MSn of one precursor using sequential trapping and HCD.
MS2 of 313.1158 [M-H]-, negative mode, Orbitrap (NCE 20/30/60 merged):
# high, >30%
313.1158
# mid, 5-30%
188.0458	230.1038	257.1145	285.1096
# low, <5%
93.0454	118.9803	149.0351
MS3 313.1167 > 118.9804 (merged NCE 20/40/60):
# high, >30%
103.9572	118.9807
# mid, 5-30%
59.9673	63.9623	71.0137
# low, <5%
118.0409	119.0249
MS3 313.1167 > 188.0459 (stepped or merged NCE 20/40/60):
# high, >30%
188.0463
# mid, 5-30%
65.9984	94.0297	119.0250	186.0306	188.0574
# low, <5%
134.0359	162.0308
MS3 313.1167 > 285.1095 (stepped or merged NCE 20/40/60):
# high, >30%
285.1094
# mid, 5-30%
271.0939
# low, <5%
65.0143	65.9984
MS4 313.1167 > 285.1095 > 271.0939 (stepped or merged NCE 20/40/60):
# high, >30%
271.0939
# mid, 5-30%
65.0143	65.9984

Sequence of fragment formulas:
C13H13N8O2- -(N2)-> C13H13N6O2- -(CH2)-> C12H11N6O2-
Write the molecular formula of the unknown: C13H14N8O2. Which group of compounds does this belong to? Organic nitrogen compounds > Organonitrogen compounds > Amines. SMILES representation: O=c1c(-n2ccnn2)c[nH]n1-c1cc(N2CCOCC2)ncn1. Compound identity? Molidustat.
